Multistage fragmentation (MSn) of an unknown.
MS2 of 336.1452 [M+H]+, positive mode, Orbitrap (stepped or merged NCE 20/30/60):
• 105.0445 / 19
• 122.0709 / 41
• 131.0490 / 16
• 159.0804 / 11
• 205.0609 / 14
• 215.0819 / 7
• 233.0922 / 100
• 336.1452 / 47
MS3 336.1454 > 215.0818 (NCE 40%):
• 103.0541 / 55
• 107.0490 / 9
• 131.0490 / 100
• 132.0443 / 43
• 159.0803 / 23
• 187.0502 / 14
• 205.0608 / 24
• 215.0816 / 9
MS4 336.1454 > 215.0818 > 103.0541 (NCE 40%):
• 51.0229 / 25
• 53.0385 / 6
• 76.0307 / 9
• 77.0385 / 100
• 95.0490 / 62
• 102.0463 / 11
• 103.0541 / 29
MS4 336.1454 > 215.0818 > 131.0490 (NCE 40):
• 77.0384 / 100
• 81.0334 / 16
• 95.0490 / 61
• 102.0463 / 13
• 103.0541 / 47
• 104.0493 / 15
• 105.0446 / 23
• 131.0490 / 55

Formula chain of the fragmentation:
C18H18N5O2+ -(C6H7N3)-> C12H11N2O2+ -(C4H4N2O2)-> C8H7+
- Suggest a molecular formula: C18H17N5O2
- Best-matching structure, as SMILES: CCOc1cccc(-c2cc(C(=O)NN=Cc3cccnc3)[nH]n2)c1
